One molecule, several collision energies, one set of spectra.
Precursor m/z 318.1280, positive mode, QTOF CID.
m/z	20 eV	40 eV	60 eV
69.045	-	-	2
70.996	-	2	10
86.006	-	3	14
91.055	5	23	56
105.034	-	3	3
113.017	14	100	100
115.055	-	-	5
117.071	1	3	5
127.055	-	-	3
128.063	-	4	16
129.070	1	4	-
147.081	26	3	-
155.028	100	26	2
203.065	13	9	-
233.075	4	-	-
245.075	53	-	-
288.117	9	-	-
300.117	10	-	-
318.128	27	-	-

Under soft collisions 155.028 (C6H7N2OS+) leads; under hard collisions 113.017 (C4H5N2S+) leads.
{"adduct": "[M+H]+", "fragments": "300.117 C16H18N3OS+, 245.075 C13H13N2OS+, 203.065 C11H11N2S+, 155.028 C6H7N2OS+, 147.081 C10H11O+, 128.063 C10H8+, 113.017 C4H5N2S+, 91.055 C7H7+", "formula": "C16H19N3O2S", "smiles": "CC(=O)Nc1nc(CNC2CCOC2c2ccccc2)cs1"}
